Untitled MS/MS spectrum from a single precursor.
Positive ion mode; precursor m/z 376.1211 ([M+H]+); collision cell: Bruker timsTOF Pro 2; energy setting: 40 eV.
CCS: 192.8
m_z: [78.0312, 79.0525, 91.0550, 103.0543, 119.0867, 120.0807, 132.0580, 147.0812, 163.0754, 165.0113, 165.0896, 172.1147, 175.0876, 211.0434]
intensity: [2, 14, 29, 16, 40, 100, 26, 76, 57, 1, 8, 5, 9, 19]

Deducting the [M+H]+ adduct from the precursor gives 376.1211 - 1.0073 = 375.1138 Da.
formula_candidates=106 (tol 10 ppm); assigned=C19H21NO5S; error=-0.6 ppm; rdbe=10
Major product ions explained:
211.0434 C10H11O3S+, loss of C9H11NO2
147.0812 C10H11O+, loss of C9H11NO4S
132.0580 C9H8O+, loss of C10H14NO4S
120.0807 C8H10N+, loss of C11H12O5S; phenylalanine immonium
119.0867 C9H11+, loss of C10H11NO5S
103.0543 C8H7+, loss of C11H15NO5S
91.0550 C7H7+, loss of C12H15NO5S; benzyl/tropylium
79.0525 C6H7+, loss of C13H15NO5S
The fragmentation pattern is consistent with CC1(C)Cc2cc(S(=O)(=O)NC(Cc3ccccc3)C(=O)O)ccc2O1, formula C19H21NO5S.
